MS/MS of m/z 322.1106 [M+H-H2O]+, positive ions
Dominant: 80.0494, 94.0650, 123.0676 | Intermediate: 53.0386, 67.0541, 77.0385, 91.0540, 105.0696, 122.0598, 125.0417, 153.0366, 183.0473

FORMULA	C16H21NO5S
PRECURSOR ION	C16H20NO4S+
FRAGMENTS	153.0366 C8H9OS+, 123.0676 C7H9NO+, 122.0598 C7H8NO+, 105.0696 C8H9+, 94.0650 C6H8N+, 80.0494 C5H6N+, 67.0541 C5H7+, 53.0386 C4H5+
GROUPS	alcohol; methoxy; sulfonamide; benzene ring; furan
SMILES	COc1cc(C)c(C)cc1S(=O)(=O)NCC(C)(O)c1ccco1
INSTRUMENT	Orbitrap ID-X, MSn scans merged into one pseudo-MS2
COLLISION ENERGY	stepped or merged NCE 15/20/40/60
